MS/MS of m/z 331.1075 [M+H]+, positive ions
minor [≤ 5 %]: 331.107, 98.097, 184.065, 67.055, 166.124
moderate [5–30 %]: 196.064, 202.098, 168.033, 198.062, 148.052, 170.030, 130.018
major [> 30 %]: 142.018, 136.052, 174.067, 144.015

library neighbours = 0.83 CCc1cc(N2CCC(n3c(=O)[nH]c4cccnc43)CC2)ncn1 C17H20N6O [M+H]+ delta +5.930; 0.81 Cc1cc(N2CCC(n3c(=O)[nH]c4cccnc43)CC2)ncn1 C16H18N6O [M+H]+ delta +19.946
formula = C15H15ClN6O
smiles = O=c1[nH]c2cccnc2n1C1CCN(c2ncncc2Cl)CC1
instrument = Bruker timsTOF Pro 2
collision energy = 40 eV
ccs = 175.7
